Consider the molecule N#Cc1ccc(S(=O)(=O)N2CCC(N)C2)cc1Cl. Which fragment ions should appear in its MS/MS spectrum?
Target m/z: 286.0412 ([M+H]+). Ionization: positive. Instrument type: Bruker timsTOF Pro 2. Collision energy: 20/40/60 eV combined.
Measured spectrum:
**s over 30%** 269.015 [C11H10ClN2O2S+],135.996,286.042 [C11H13ClN3O2S+],164.002,100.019 [C7H2N+]
**m 5 to 30%** 199.958 [C7H3ClNO2S+],99.011 [C7HN+]
**w up to 5%** 154.006,108.984 [C6H2Cl+]
CCS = 171.5
